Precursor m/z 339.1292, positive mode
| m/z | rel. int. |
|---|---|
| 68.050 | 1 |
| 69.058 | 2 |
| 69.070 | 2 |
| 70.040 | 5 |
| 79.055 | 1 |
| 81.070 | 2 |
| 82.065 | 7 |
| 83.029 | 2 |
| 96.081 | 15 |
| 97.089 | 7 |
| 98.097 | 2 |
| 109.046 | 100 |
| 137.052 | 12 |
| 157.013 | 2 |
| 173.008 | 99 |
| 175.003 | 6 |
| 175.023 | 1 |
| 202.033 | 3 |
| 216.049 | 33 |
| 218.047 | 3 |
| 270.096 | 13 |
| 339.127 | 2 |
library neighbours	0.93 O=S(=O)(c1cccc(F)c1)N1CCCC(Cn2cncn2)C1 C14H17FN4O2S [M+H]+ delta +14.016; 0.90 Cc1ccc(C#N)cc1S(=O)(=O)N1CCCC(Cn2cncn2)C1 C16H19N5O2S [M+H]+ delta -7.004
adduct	[M+H]+
formula	C15H19FN4O2S
fragments	270.096 C13H17FNO2S+; 216.049 C9H11FNO2S+; 173.008 C7H6FO2S+; 109.046 C7H6F+; 96.081 C6H10N+
groups	sulfonamide; benzene ring; piperidine; aryl fluoride
smiles	Cc1ccc(S(=O)(=O)N2CCCC(Cn3cncn3)C2)cc1F
instrument	Bruker timsTOF Pro 2
collision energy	40 eV
ccs	176.2
